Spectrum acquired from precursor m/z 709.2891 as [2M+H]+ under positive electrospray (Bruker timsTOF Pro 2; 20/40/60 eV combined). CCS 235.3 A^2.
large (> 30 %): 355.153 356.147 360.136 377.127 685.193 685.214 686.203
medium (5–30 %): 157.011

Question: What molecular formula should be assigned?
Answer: C17H23FN2O3S
Question: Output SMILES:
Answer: c1cc(C=CCC(=O)N2CCCCC2CNS(C)(=O)=O)ccc1F
Question: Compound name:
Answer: N-({1-[4-(4-fluorophenyl)but-3-enoyl]piperidin-2-yl}methyl)methanesulfonamide
